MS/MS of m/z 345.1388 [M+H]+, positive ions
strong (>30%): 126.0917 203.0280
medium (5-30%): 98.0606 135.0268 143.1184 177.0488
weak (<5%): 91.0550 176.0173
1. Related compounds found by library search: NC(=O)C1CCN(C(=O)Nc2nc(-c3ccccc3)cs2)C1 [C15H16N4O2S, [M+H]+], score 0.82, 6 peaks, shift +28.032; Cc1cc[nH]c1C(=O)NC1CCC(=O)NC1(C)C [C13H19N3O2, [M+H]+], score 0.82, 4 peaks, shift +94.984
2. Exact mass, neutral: 344.1307
3. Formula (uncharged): C17H20N4O2S
4. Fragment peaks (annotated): 203.0280 C10H7N2OS+, 177.0488 C9H9N2S+, 143.1184 C7H15N2O+, 126.0917 C7H12NO+, 98.0606 C5H8NO+
5. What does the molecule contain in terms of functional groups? lactam, urea, benzene ring, thiazole
6. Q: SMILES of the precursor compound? N(C(=O)NCCCN1CCCC1=O)c1nc(-c2ccccc2)cs1
7. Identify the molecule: 3-[3-(2-oxopyrrolidin-1-yl)propyl]-1-(4-phenyl-1,3-thiazol-2-yl)urea
8. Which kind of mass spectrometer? Bruker timsTOF Pro 2
9. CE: 40 eV
10. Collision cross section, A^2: 181.0
